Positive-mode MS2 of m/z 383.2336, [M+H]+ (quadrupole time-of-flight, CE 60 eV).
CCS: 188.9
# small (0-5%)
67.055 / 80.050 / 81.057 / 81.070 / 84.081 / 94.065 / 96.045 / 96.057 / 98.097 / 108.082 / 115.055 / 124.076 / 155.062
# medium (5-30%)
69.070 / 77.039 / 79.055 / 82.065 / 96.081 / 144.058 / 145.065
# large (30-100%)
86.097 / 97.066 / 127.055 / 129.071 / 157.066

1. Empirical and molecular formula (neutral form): C23H30N2O3
2. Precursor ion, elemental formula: C23H31N2O3+
3. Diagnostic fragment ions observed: 77.039 = phenyl
4. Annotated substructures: amide; tertiary amine; benzene ring; piperidine
5. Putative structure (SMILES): O=C(COc1ccc2ccccc2c1)NCC1(N2CCCCC2)CCOCC1
